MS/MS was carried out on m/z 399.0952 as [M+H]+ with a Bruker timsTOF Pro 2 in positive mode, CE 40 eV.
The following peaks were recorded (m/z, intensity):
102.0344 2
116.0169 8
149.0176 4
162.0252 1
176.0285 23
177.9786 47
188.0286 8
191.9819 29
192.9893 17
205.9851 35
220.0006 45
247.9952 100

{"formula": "C19H18N4O2S2", "smiles": "Cc1cccc(OCCNC(=O)CSc2nnc3sc4ccccc4n23)c1"}
